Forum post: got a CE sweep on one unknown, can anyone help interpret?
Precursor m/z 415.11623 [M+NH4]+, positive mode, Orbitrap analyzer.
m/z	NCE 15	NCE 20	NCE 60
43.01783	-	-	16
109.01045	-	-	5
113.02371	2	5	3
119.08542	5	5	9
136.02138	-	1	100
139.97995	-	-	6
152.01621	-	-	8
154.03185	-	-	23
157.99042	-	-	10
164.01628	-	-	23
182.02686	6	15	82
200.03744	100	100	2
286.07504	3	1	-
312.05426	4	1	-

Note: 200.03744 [C8H10NO3S+] is the top peak at low CE, replaced by 136.02138 [C7H6NS+] once the energy is high.
Major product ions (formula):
200.03744 C8H10NO3S+, 182.02686 C8H8NO2S+, 164.01628 C8H6NOS+, 154.03185 C7H8NOS+, 136.02138 C7H6NS+, 43.01783 C2H3O+
Chemical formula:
C17H19NO8S
Resolved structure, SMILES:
Cc1oc(=O)oc1COC(=O)C1=C(C2CCCO2)SC2C(C(C)O)C(=O)N12
Substance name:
Faropenem daloxate
